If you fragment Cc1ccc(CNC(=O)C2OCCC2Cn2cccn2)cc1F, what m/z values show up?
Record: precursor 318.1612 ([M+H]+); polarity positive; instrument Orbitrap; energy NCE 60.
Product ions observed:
55.0540 ... 4 C4H7+, 83.0488 ... 18 C5H7O+, 103.0538 ... 7 C8H7+, 123.0600 ... 100 C8H8F+, 128.0702 ... 4 C6H10NO2+
